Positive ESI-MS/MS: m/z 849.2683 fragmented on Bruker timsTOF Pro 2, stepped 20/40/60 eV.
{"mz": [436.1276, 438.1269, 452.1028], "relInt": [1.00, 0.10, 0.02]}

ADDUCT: [2M+Na]+
NEUTRAL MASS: 413.1385
FORMULA: C19H22F3N3O2S
PRECURSOR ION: C38H44F6N6NaO4S2+
